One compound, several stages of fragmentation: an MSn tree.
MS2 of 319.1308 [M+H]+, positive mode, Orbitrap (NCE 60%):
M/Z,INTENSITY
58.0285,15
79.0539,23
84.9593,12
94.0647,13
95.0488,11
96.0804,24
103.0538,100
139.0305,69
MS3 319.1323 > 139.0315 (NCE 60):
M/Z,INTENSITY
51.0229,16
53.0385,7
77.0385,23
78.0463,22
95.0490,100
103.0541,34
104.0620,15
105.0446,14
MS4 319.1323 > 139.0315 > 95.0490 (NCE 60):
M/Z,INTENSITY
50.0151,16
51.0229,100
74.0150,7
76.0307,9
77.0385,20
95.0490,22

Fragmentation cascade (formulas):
C16H20ClN4O+ -(C8H12N4O)-> C8H8Cl+
Question: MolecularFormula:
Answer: C16H19ClN4O
Question: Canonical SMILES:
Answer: CC(c1ccc(Cl)cc1)N(C)C(=O)C1CCc2n[nH]nc2C1
